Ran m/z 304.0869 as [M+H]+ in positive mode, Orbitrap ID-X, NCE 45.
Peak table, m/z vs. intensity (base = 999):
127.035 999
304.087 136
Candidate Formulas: C13H10F5N3 (+0.4 ppm), C13H13N5O2S (+2.1 ppm), C10H17ClF3N3S (+4.1 ppm); 26 CHNOPSFCl formulas within 5 ppm
Formula: C13H10F5N3
Rdbe: 8
Smiles: Cc1nc(NCc2c(F)cccc2F)cc(C(F)(F)F)n1
